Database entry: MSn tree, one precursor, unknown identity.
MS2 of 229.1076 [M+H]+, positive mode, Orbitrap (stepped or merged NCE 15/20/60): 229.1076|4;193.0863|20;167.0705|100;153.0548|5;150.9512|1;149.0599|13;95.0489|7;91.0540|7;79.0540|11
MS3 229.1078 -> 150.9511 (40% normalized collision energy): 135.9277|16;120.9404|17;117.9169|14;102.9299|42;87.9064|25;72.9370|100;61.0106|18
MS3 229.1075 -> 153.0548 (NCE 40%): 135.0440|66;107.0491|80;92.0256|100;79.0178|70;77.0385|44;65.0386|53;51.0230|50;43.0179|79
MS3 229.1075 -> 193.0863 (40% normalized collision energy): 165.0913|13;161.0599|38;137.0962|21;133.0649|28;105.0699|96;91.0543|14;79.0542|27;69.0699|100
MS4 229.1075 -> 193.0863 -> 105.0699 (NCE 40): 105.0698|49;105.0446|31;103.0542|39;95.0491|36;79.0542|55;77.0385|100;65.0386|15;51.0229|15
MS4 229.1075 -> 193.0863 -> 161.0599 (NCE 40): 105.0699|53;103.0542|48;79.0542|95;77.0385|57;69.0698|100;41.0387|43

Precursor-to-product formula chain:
C11H17O5+ -(C3H8O2)-> C8H9O3+
C11H17O5+ -(H4O2)-> C11H13O3+ -(CH4O)-> C10H9O2+
Question: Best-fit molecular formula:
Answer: C11H16O5
Question: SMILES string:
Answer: COc1cc(=O)oc(C(C)C(C)O)c1CO
Question: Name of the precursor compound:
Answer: (7S,8R)-(-)-Chlamydospordiol
